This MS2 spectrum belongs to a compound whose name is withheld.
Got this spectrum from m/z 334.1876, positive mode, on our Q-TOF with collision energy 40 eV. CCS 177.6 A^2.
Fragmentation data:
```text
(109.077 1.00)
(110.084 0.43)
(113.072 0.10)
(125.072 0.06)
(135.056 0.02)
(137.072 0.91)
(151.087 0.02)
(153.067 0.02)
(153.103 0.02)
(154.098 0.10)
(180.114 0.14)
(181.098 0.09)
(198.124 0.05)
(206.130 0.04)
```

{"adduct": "[M+H]+", "neutral_mass": "333.1801", "precursor_ion": "C16H24N5O3+", "fragments": "180.114 C9H14N3O+, 137.072 C7H9N2O+, 113.072 C5H9N2O+, 110.084 C6H10N2+, 109.077 C6H9N2+", "formula": "C16H23N5O3", "rdbe": "8", "groups": "amide, pyrazole", "smiles": "CCn1cc(OC2COCC2NC(=O)Cc2cc(C)nn2C)cn1"}
